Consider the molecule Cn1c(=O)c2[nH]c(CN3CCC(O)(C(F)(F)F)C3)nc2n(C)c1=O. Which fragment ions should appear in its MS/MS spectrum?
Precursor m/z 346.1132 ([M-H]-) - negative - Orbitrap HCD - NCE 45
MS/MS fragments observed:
major (30-100%): 68.9952 192.0646 193.0723 276.1095
moderate (5-30%): 178.0491 220.0836 224.0550 346.1128
minor (0-5%): 177.0417 206.0669
